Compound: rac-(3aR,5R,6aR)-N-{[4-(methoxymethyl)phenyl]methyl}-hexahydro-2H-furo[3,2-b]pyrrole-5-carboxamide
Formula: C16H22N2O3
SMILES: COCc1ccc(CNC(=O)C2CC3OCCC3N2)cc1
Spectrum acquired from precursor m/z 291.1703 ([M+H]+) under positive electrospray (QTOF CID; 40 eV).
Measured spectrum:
peak_mz,intensity,label
84.0813,48,C5H10N+
91.0549,106,C7H7+
93.0580,40,C6H7N+
94.0657,1000,C6H8N+
103.0548,56,C8H7+
105.0704,153,C8H9+
112.0764,978,C6H10NO+
135.0813,316,C9H11O+
Ion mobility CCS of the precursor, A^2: 176.2
